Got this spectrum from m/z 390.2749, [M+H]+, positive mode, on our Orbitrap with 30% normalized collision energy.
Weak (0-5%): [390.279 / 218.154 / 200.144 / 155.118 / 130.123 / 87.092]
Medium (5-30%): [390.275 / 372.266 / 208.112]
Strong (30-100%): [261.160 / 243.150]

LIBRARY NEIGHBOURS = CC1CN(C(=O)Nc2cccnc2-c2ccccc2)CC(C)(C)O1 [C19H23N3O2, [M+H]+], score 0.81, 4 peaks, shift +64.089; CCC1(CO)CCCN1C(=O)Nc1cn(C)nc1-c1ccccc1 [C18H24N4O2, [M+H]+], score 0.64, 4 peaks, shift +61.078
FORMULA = C22H35N3O3
SMILES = CC1CC(CNC(=O)NCC2CCN(CC(O)c3ccccc3)CC2)CCO1
